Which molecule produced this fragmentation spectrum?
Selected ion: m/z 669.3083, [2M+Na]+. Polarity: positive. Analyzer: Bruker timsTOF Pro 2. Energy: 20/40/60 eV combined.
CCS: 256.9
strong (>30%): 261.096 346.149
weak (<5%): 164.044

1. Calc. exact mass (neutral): 323.1594
2. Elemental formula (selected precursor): C28H42N10NaO8+
3. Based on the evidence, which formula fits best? C14H21N5O4
4. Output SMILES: CC(C)NC(=O)N1CCCC1C(=O)Nc1ccn(CC(=O)O)n1
